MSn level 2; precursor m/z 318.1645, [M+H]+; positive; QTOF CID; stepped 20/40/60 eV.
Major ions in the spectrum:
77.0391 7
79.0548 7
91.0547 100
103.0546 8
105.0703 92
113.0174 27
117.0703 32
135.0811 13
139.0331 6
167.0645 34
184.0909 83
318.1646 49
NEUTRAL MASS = 317.1562
FORMULA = C17H23N3OS
RDBE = 8
SMILES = OCCC(NC1CCN(c2nccs2)CC1)c1ccccc1
